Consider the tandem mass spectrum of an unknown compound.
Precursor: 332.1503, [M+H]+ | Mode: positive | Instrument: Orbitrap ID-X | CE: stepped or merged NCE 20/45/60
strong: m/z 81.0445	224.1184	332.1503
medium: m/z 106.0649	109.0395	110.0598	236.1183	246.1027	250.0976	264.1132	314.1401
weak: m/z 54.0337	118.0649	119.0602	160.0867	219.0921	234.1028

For [M+H]+ the neutral molecule weighs 332.1503 - 1.0073 = 331.1430.
21 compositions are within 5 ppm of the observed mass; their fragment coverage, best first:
C19H17N5O -0.9 ppm, 100%
C11H21N7O3S +1.1 ppm, 100%
C16H18FN5O2 -4.3 ppm, 73%
Fragment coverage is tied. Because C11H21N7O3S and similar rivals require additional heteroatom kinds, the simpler C19H17N5O is chosen (-0.9 ppm; RDBE 14).
Main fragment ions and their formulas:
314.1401 C19H16N5+, loss of water (H2O)
264.1132 C16H14N3O+, loss of C3H4N2
246.1027 C16H12N3+, loss of C3H6N2O
224.1184 C14H14N3+, loss of C5H4N2O
109.0395 C5H5N2O+, loss of C14H13N3
106.0649 C7H8N+, loss of C12H10N4O
81.0445 C4H5N2+, loss of C15H13N3O
Fragment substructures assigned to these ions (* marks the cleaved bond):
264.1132 *CC(=O)Nc1ccccc1-c1cn2cccc(C)c2n1
224.1184 *Nc1ccccc1-c1cn2cccc(C)c2n1
109.0395 *C(=O)Cn1cccn1
81.0445 *Cn1cccn1
So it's Cc1cccn2cc(-c3ccccc3NC(=O)Cn3cccn3)nc12, which fits C19H17N5O.
